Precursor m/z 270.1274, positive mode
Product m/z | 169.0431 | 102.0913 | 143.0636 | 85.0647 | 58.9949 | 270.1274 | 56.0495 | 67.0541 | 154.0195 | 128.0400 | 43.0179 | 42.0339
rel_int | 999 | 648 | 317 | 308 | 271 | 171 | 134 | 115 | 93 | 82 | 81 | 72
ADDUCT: [M+H]+
CANDIDATE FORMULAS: C10H13F2N7 (+0.3 ppm), C12H19N3O2S (+1.2 ppm), C9H20FN3O3S (-3.0 ppm), C10H21FNO4P (+3.3 ppm), C7H20ClN7S (+4.4 ppm); 10 CHNOPSFCl formulas within 5 ppm
FORMULA: C12H19N3O2S
PRECURSOR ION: C12H20N3O2S+
FRAGMENTS: 169.0431 C7H9N2OS+; 143.0636 C6H11N2S+; 102.0913 C5H12NO+; 85.0647 C5H9O+; 56.0495 C3H6N+
SMILES: CCc1nc(NC(=O)NCC2CCCO2)sc1C
INSTRUMENT: Orbitrap ID-X, MSn scans merged into one pseudo-MS2
COLLISION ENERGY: stepped or merged NCE 15/20/40/60
